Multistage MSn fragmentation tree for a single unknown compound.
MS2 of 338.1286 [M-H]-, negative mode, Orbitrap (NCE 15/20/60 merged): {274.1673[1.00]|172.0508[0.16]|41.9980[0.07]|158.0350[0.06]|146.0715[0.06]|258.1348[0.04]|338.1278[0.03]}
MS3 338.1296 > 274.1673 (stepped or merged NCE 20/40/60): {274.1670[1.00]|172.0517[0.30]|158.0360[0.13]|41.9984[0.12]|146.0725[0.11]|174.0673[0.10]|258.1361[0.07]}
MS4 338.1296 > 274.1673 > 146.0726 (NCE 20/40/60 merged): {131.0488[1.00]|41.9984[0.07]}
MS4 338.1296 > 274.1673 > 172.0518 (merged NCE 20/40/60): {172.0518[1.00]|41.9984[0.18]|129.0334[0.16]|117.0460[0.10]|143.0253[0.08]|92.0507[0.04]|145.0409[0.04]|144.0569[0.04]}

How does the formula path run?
C14H20N5O3S- -(O2S)-> C14H20N5O- -(C6H12N2O)-> C8H8N3-
C14H20N5O3S- -(O2S)-> C14H20N5O- -(C5H14N2)-> C9H6N3O-
FORMULA: C14H21N5O3S
SMILES: CN1CCN(C(=O)Nc2ccc3c(c2)N(C)S(=O)(=O)N3C)CC1
